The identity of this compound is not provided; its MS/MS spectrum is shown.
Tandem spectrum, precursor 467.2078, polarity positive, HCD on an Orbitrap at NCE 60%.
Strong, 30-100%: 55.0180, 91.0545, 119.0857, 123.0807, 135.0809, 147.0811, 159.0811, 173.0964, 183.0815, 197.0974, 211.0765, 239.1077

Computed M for [M+H]+: 467.2078 - 1.0073 = 466.2005
The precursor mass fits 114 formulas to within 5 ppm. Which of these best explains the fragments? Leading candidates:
C28H26N4O3 +0.1 ppm, 100%
C24H31FO8 +0.5 ppm, 100%
C27H30O7 +2.9 ppm, 100%
Coverage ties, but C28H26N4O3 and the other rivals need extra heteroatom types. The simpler C27H30O7 is right (+2.9 ppm; RDBE 13).
Fragment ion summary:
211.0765 C14H11O2+, loss of C13H20O5
197.0974 C14H13O+, loss of C13H18O6
183.0815 C13H11O+, loss of C14H20O6
159.0811 C11H11O+, loss of C16H20O6
147.0811 C10H11O+, loss of C17H20O6
135.0809 C9H11O+, loss of C18H20O6
123.0807 C8H11O+, loss of C19H20O6
The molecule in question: Nimbolide (C27H30O7), SMILES COC(=O)CC1C2(C)C3=C(C)C(c4ccoc4)CC3OC2C2OC(=O)C3(C)C=CC(=O)C1(C)C23.
Predicted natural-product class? Terpenoids; Triterpenoids
